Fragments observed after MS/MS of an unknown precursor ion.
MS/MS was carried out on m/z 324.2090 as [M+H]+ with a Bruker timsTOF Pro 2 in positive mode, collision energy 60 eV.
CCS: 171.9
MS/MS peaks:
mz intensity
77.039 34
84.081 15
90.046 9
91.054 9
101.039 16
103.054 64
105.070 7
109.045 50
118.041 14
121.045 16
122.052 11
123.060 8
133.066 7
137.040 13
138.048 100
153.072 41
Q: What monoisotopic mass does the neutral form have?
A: 323.2009
Q: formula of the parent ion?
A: C17H27FN3O2+
Q: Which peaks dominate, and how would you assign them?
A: 153.072 C9H10FO+; 137.040 C8H6FO+; 121.045 C8H6F+; 109.045 C7H6F+; 103.054 C8H7+; 101.039 C8H5+; 84.081 C5H10N+; 77.039 C6H5+
Q: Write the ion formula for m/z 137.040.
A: C8H6FO+
Q: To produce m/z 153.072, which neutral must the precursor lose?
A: C8H17N3O
Q: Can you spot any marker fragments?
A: 109.045 = fluorobenzyl, 91.054 = benzyl/tropylium, 77.039 = phenyl
Q: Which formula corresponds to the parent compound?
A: C17H26FN3O2
Q: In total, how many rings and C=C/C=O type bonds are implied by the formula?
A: 6
Q: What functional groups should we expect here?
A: methoxy, tertiary amine, urea, benzene ring, pyrrolidine, aryl fluoride
Q: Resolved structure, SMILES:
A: COc1cc(C(C)NC(=O)N2CCC(CN(C)C)C2)ccc1F
